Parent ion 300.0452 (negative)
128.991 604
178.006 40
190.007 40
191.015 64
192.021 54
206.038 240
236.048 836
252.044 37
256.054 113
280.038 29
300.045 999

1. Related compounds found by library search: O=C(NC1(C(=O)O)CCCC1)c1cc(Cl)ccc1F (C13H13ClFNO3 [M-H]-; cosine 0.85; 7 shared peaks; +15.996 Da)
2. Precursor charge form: [M-H]-
3. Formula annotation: C13H13ClFNO4
4. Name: 4-(5-chloro-2-fluorobenzamido)oxane-4-carboxylic acid
5. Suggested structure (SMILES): O=C(NC1(C(=O)O)CCOCC1)c1cc(Cl)ccc1F
6. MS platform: Bruker timsTOF Pro 2
7. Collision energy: 20 eV
8. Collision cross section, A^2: 167.1
